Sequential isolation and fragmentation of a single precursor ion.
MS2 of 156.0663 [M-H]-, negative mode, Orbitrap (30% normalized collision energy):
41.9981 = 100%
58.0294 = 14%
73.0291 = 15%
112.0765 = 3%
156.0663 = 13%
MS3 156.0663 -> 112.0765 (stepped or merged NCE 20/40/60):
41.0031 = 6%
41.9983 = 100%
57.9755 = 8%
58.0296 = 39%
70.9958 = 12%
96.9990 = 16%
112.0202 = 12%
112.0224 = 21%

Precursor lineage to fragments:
C7H10NO3- -(CO2)-> C6H10NO-
So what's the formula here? C7H11NO3. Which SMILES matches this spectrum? CC(C(=O)O)C1CCC(=O)N1.
